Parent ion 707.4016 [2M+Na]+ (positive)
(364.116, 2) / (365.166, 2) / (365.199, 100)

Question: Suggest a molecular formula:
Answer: C19H26N4O2
Question: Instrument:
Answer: Bruker timsTOF Pro 2
Question: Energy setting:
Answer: 40 eV
Question: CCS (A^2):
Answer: 255.0
